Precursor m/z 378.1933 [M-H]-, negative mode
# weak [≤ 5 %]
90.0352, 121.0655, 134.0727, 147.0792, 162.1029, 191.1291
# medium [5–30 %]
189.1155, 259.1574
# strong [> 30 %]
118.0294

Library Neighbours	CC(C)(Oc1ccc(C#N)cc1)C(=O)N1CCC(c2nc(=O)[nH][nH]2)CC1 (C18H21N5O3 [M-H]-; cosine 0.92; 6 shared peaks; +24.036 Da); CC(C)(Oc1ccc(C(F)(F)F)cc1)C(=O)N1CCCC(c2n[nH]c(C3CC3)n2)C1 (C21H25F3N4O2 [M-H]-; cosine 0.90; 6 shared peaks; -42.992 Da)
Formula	C21H25N5O2
Smiles	CC(C)(Oc1ccc(C#N)cc1)C(=O)N1CCCC(c2n[nH]c(C3CC3)n2)C1
Name	4-({1-[3-(5-cyclopropyl-1H-1,2,4-triazol-3-yl)piperidin-1-yl]-2-methyl-1-oxopropan-2-yl}oxy)benzonitrile
Instrument	Bruker timsTOF Pro 2
Collision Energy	60 eV
Ccs	206.2
